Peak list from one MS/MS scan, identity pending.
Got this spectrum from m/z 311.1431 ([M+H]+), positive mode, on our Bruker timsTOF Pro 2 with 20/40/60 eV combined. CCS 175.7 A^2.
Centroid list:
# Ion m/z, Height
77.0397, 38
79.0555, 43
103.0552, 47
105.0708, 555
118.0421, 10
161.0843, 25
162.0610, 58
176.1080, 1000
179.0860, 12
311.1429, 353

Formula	C15H22N2O3S
Rdbe	6
Smiles	S1(=O)(=O)CCN(CCNC(=O)C(C)c2ccccc2)CC1
